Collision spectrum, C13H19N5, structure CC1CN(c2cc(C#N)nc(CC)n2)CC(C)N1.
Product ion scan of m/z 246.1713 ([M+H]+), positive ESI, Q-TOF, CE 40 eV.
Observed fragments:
strong (>30%): 132.0561 [C7H6N3+] 149.0827 [C7H9N4+] 161.0832 [C8H9N4+] 162.1007 173.0827 [C9H9N4+] 189.1141 [C10H13N4+]
medium (5-30%): 79.0551 [C6H7+] 104.0246 [C5H2N3+] 105.0452 [C6H5N2+] 107.0610 [C6H7N2+] 134.0718 [C7H8N3+]
